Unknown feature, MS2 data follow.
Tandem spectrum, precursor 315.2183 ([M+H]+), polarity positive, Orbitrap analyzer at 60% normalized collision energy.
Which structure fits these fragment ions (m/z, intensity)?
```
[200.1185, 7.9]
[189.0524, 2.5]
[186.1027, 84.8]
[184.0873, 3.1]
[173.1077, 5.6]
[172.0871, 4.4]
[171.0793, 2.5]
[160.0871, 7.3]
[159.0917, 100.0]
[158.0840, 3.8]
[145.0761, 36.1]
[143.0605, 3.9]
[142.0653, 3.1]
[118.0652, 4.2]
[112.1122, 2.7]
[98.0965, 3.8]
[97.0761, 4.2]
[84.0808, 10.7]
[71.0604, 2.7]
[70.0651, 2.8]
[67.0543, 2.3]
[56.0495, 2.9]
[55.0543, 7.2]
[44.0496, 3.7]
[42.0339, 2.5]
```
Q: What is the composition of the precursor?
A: C18H27N4O+
Q: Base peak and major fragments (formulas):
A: 200.1185 C12H14N3+; 186.1027 C11H12N3+; 172.0871 C10H10N3+; 160.0871 C9H10N3+; 145.0761 C9H9N2+; 97.0761 C5H9N2+; 84.0808 C5H10N+; 55.0543 C4H7+
Q: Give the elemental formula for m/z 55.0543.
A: C4H7+
Q: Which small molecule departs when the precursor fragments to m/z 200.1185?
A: C6H13NO
Q: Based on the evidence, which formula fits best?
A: C18H26N4O
Q: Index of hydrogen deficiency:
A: 8
Q: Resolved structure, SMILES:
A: Cc1ccc2ncnc(N3CCN(CC(C)(C)O)CC3C)c2c1
